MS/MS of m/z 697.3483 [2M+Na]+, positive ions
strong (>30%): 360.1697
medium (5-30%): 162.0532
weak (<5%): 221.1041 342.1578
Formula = C20H23N3O2
Fragments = 162.0532 C7H9NNaO2+
Rdbe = 11
Name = N-[(3-methylphenyl)(pyridin-2-yl)methyl]-2-(2-oxopiperidin-1-yl)acetamide
Smiles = Cc1cccc(C(NC(=O)CN2CCCCC2=O)c2ccccn2)c1
Instrument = Bruker timsTOF Pro 2
Collision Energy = 60 eV
Ccs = 258.9
